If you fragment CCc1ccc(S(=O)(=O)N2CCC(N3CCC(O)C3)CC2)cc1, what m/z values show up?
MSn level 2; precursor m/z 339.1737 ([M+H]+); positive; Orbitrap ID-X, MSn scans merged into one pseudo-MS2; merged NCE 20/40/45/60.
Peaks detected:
77.038 12 C6H5+
79.054 28 C6H7+
95.049 19 C6H7O+
103.054 16 C8H7+
105.045 5
105.070 16 C8H9+
123.080 17 C8H11O+
133.076 44
169.032 56 C8H9O2S+
198.058 23 C9H12NO2S+
252.105 7 C13H18NO2S+
339.173 100 C17H27N2O3S+
